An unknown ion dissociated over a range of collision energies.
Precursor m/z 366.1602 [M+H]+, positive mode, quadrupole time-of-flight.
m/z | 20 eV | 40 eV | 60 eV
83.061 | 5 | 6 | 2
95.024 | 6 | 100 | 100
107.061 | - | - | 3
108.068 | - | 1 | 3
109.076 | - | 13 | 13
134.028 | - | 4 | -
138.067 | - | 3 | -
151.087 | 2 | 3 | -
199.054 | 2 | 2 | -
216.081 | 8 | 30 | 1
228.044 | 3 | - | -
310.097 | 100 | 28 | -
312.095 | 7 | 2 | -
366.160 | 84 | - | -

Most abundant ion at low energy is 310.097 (C12H16N5O3S+); at high energy it is 95.024 (C4H3N2O+).
Fragments	310.097 C12H16N5O3S+, 109.076 C6H9N2+, 95.024 C4H3N2O+
Formula	C16H23N5O3S
Smiles	Cn1cc(C2CS(=O)(=O)CCN2C(=O)c2cnn(C(C)(C)C)c2)cn1
